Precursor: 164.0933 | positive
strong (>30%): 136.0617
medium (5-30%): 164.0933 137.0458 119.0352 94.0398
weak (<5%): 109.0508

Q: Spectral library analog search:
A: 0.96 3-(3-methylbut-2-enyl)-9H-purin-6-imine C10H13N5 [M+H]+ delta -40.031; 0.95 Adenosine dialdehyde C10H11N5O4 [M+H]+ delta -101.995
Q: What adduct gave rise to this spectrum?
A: [M+H]+
Q: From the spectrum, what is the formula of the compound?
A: C7H9N5
Q: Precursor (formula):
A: C7H10N5+
Q: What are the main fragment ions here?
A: 136.0617 C5H6N5+; 119.0352 C5H3N4+
Q: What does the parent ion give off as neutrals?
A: C2H4 (ethylene) to 136.0617
Q: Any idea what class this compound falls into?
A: Organoheterocyclic compounds > Imidazopyrimidines > Purines and purine derivatives
Q: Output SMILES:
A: CCn1cnc2c(N)ncnc21
Q: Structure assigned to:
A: 9-Ethyladenine
Q: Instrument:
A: Orbitrap ID-X
Q: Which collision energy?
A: NCE 45
